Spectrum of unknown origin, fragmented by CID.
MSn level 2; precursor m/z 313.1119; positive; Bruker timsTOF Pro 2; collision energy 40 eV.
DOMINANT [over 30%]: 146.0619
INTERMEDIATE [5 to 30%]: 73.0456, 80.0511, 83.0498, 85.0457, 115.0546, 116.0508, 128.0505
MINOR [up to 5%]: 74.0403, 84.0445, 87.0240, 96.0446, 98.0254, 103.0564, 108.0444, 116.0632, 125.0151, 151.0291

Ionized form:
[M+H]+
MolecularFormula:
C15H18ClFN2O2
Enter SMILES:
O=C(NC1CC1c1ccc(Cl)cc1)N1CCC(F)(CO)C1
